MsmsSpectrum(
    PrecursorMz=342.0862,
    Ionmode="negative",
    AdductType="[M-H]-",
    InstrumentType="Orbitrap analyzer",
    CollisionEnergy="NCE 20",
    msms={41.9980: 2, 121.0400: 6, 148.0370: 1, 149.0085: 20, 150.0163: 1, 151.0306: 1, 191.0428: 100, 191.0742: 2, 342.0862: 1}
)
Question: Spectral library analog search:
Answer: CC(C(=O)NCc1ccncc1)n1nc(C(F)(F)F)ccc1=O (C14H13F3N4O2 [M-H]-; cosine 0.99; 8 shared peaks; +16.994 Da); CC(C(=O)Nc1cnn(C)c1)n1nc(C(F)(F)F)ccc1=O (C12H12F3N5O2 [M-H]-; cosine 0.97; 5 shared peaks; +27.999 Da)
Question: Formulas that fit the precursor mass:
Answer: C14H18ClN3O5 (-0.1 ppm), C11H20F2N3O3PS (+1.1 ppm), C15H13F4N3O2 (-2.7 ppm), C11H19ClFN3O6 (-3.4 ppm), C14H14N7O2P (-3.4 ppm); 40 CHNOPSFCl formulas within 5 ppm
Question: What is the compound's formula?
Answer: C15H13F4N3O2
Question: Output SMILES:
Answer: Cc1ccc(F)cc1NC(=O)C(C)n1nc(C(F)(F)F)ccc1=O
